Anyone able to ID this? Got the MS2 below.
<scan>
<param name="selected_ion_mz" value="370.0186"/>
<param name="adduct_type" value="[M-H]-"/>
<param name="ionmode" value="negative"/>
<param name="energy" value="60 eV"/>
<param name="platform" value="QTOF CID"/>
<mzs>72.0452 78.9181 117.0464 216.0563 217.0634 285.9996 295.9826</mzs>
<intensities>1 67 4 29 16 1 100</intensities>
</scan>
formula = C17H14BrN3O2
smiles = N(C(=O)CC)c1cc(Br)ccc1-c1nc2ccccc2nc1O
name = N-[5-bromo-2-(3-hydroxyquinoxalin-2-yl)phenyl]propanamide
